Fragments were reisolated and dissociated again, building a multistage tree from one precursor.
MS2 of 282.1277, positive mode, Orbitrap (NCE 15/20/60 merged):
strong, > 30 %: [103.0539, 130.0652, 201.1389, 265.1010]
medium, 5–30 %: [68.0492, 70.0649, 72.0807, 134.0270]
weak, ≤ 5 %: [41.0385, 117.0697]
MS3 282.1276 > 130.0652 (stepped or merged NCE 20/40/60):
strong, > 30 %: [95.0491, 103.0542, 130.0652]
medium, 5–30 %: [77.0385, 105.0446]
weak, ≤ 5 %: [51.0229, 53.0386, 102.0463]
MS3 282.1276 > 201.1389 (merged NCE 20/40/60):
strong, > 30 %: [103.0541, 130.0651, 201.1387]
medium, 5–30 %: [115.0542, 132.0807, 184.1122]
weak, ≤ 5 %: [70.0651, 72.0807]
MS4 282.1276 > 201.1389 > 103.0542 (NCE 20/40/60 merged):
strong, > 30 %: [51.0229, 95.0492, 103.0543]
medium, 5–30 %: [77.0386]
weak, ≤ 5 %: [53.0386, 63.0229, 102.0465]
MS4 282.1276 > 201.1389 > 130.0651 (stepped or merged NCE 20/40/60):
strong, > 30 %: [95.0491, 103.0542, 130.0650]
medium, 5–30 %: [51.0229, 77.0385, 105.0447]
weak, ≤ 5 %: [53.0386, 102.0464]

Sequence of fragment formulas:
C13H20N3O2S+ -(C4H12N2O2S)-> C9H8N+
ADDUCT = [M+H]+
FORMULA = C13H19N3O2S
SMILES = NC1c2ccccc2CC1NS(=O)(=O)N1CCCC1
